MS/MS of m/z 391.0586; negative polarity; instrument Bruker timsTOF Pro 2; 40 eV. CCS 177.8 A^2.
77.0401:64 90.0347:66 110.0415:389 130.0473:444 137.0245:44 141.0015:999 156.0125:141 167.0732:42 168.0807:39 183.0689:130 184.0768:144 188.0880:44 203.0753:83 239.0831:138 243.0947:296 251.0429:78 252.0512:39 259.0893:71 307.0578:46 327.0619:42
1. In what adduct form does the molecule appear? [M-H]-
2. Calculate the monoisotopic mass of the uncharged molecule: 392.0654
3. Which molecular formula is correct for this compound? C15H15F3N2O5S
4. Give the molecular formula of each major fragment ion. 141.0015 C6H5O2S-, 130.0473 C6H6F2N-, 110.0415 C6H5FN-
5. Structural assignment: O=C(O)c1ccc(S(=O)(=O)NCC(=O)N2CC=C(C(F)(F)F)CC2)cc1
6. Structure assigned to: 4-({2-oxo-2-[4-(trifluoromethyl)-1,2,3,6-tetrahydropyridin-1-yl]ethyl}sulfamoyl)benzoic acid
